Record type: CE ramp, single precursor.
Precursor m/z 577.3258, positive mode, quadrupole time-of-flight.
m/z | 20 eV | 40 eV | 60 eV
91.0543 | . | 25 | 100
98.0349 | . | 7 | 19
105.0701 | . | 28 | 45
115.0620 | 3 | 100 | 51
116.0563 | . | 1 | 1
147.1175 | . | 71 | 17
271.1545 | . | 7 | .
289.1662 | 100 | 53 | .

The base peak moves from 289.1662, C15H21N4O2+, at the lowest energy to 91.0543, C7H7+, at the highest.
Q: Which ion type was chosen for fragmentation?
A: [2M+H]+
Q: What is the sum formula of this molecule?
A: C15H20N4O2
Q: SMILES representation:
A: CC(C)CC(C(=O)NCc1n[nH]c(=O)[nH]1)c1ccccc1
